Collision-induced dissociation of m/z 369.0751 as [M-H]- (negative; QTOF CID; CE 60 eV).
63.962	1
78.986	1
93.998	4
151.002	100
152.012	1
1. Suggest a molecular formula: C16H19FN2O3S2
2. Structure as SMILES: CS(=O)(=O)NCC1CCCN(C(=O)c2cc3cc(F)ccc3s2)C1
